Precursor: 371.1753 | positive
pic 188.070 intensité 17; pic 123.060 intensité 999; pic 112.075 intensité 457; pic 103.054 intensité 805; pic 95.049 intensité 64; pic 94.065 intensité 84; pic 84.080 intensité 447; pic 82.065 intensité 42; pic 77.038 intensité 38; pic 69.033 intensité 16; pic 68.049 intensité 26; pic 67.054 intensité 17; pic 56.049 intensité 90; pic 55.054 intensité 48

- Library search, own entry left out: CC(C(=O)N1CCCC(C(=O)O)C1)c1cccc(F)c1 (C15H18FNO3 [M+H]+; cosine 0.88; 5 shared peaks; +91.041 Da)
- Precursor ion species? [M+H]+
- Candidate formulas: C16H32ClFN2S2 (+0.2 ppm), C19H25F3N2S (-2.8 ppm), C21H23FN2O3 (-3.4 ppm), C13H25ClF2N6O2 (-4.1 ppm); 37 CHNOPSFCl formulas within 5 ppm
- Elemental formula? C21H23FN2O3
- Structure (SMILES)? CC(c1ccccc1F)N1CCC(C(=O)Nc2ccc3c(c2)OCO3)CC1
- Instrument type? Orbitrap ID-X
- CE: NCE 60%
